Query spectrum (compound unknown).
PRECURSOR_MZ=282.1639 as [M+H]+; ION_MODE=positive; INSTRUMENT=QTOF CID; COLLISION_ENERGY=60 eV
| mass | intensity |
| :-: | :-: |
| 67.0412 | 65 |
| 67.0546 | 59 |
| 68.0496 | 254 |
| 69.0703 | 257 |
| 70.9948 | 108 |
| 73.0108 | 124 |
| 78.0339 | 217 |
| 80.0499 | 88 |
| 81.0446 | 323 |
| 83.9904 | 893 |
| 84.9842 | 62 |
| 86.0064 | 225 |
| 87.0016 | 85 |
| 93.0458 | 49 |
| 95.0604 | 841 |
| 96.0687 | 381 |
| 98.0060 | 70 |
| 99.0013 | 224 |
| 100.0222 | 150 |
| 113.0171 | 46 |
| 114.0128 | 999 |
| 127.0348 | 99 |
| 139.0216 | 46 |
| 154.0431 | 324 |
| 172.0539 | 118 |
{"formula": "C14H23N3OS", "name": "{5-[(cycloheptylmethyl)sulfanyl]-4-cyclopropyl-4H-1,2,4-triazol-3-yl}methanol", "smiles": "OCc1nnc(SCC2CCCCCC2)n1C1CC1"}
